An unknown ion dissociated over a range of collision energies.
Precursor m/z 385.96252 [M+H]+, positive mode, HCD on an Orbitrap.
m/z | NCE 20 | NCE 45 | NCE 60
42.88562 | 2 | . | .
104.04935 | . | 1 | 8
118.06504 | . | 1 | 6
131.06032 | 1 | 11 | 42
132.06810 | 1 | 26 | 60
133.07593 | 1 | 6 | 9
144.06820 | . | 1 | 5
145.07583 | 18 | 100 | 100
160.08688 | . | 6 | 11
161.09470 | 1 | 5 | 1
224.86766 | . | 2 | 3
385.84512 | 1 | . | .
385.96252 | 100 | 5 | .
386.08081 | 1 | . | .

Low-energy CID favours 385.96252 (C13H13BrN3O2S2+), whereas high-energy CID favours 145.07583 (C9H9N2+).
{"formula": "C13H12BrN3O2S2", "smiles": "O=S(=O)(NCCc1c[nH]c2ncccc12)c1ccc(Br)s1", "name": "5-BROMO-N-(2-{1H-PYRROLO[2,3-B]PYRIDIN-3-YL}ETHYL)THIOPHENE-2-SULFONAMIDE"}
